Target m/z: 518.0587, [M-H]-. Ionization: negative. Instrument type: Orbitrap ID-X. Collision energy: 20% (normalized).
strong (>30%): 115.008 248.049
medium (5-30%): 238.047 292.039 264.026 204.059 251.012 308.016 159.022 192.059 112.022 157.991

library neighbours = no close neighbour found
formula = C16H21N7O7S3
fragments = 112.022 C5H6NS-
name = Cefminox
smiles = COC1(NC(=O)CSCC(N)C(=O)O)C(=O)N2C(C(=O)O)=C(CSc3nnnn3C)CSC21
